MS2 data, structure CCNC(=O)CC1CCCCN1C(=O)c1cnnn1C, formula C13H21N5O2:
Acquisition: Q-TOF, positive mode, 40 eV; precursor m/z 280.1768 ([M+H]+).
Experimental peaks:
(79.055; 5) "C6H7+"
(81.070; 13) "C6H9+"
(82.029; 16) "C4H4NO+"
(82.040; 35) "C3H4N3+"
(82.066; 7) "C5H8N+"
(84.081; 64) "C5H10N+"
(91.055; 6) "C7H7+"
(94.066; 7) "C6H8N+"
(96.081; 8) "C6H10N+"
(108.081; 15) "C7H10N+"
(109.089; 9) "C7H11N+"
(110.036; 86) "C4H4N3O+"
(122.085; 7) "C7H10N2+"
(124.077; 14) "C7H10NO+"
(124.113; 4) "C8H14N+"
(136.076; 5) "C8H10NO+"
(137.108; 100) "C8H13N2+"
(141.104; 4) "C7H13N2O+"
(165.102; 9) "C9H13N2O+"
(193.109; 42) "C9H13N4O+"
